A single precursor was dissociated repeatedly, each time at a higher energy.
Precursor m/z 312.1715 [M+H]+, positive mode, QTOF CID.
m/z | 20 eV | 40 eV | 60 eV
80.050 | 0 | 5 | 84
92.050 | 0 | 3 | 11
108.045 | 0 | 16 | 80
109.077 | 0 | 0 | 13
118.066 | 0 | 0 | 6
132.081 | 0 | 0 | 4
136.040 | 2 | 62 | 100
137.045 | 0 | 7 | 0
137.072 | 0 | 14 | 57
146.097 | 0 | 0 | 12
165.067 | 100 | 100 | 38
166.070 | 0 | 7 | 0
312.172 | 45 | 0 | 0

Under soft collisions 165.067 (C8H9N2O2+) leads; under hard collisions 136.040 (C7H6NO2+) leads.
Q: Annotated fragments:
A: 165.067 C8H9N2O2+, 146.097 C10H12N+, 137.072 C7H9N2O+, 136.040 C7H6NO2+, 109.077 C6H9N2+, 108.045 C6H6NO+, 92.050 C6H6N+, 80.050 C5H6N+
Q: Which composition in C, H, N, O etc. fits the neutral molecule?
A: C18H21N3O2
Q: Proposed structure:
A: Cc1nn(C)c(=O)c(C(=O)N2CC(C)Cc3ccccc32)c1C
